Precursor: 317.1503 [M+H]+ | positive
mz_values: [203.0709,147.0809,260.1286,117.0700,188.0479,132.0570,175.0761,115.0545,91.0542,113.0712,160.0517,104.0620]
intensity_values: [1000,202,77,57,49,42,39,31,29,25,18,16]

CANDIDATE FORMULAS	C10H20N8O2S (+0.1 ppm), C9H22ClFN6O3 (+1.4 ppm), C17H20N2O4 (+2.3 ppm), C15H25O5P (-3.0 ppm); 47 CHNOPSFCl formulas within 10 ppm
FORMULA	C17H20N2O4
FRAGMENTS	260.1286 C15H18NO3+; 203.0709 C12H11O3+; 175.0761 C11H11O2+; 147.0809 C10H11O+; 132.0570 C9H8O+; 117.0700 C9H9+; 115.0545 C9H7+
SMILES	O=C(c1oc2c(OC)cc(C)cc2c1C)N1CC(=O)NC(C)C1
NAME	4-(7-methoxy-3,5-dimethyl-1-benzofuran-2-carbonyl)-6-methylpiperazin-2-one
INSTRUMENT	Bruker timsTOF Pro 2
COLLISION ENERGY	40 eV
CCS	177.4
